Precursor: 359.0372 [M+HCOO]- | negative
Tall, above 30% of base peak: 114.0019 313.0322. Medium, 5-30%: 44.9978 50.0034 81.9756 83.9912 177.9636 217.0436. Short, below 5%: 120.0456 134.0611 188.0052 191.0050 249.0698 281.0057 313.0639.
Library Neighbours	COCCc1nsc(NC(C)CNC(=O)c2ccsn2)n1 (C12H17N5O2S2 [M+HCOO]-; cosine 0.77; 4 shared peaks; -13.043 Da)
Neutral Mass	314.0395
Candidate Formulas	C8H10F3N4O4P (-0.6 ppm), C7H6F4N6O4 (+1.1 ppm), C12H14N2O4S2 (-1.6 ppm), C17H12Cl2N2 (+4.0 ppm), C12H18Cl2FO2P (-4.9 ppm); 44 CHNOPSFCl formulas within 5 ppm
Formula	C12H14N2O4S2
Fragments	313.0322 C12H13N2O4S2-, 177.9636 C4H4NO3S2-, 114.0019 C4H4NOS-, 83.9912 C3H2NS-, 81.9756 C3NS-
Smiles	CCN(c1cccc(O)c1)S(=O)(=O)c1csnc1OC
Instrument	Orbitrap ID-X
Collision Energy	NCE 15/20/60 merged
